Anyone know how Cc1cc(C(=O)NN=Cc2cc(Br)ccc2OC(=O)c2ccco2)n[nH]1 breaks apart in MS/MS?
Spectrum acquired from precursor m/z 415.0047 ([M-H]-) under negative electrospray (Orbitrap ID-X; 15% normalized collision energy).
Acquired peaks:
81.0450	19	C4H5N2-
106.0401	64	C5H4N3-
110.0237	5
111.0078	5	C5H3O3-
124.0507	2	C5H6N3O-
195.9388	20
218.0551	6
246.9861	3
278.9642	9
288.9596	6
302.9864	4
306.9702	100	C12H8BrN2O3-
371.0125	11	C16H12BrN4O2-
415.0024	10	C17H12BrN4O4-
